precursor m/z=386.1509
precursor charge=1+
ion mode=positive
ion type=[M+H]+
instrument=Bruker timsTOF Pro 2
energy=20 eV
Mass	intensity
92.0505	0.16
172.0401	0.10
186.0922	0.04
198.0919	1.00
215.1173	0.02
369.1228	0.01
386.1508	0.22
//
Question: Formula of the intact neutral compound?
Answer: C23H19N3O3
Question: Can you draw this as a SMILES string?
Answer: O=C(NCc1ccc(OCc2cccnc2)cc1)c1c[nH]c(=O)c2ccccc12
Question: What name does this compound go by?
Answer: 1-oxo-N-({4-[(pyridin-3-yl)methoxy]phenyl}methyl)-1,2-dihydroisoquinoline-4-carboxamide
